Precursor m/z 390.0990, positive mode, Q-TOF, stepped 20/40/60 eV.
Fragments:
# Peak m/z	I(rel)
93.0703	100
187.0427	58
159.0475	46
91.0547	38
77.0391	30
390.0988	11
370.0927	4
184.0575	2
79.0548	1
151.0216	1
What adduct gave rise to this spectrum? [M+H]+. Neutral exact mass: 389.0909. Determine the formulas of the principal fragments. 187.0427 C8H11O3S+; 159.0475 C7H11O2S+; 93.0703 C7H9+. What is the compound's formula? C17H18F3NO4S. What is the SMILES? O=C(C1CC12CCS(=O)(=O)CC2)N1CCOc2ccc(C(F)(F)F)cc21.
